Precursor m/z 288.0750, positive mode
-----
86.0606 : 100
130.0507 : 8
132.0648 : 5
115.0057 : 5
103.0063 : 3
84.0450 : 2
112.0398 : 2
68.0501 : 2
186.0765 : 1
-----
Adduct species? [M+H]+
Formulas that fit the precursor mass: C10H6FN9O (-0.7 ppm), C11H14ClN3O4 (+1.5 ppm), C11H15Cl2N5 (-9.5 ppm); 41 CHNOPSFCl formulas within 10 ppm
What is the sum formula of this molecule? C11H14ClN3O4
Structural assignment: O=C(O)C1COCCN1C(=O)CCn1cc(Cl)cn1
Instrument: Bruker timsTOF Pro 2
Which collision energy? 60 eV
Collision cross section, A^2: 162.0
